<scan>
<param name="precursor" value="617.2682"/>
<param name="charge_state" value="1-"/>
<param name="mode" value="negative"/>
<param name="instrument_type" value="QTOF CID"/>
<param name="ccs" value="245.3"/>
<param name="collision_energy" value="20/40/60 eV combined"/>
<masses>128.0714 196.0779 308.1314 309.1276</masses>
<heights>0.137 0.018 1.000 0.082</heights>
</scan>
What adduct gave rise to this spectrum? [2M-H]-. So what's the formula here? C16H20FNO4. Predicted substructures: carboxylic acid, amide, benzene ring, aryl fluoride. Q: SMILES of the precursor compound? O=C(O)C(CNC(=O)C1CCCOC1)Cc1cccc(F)c1.
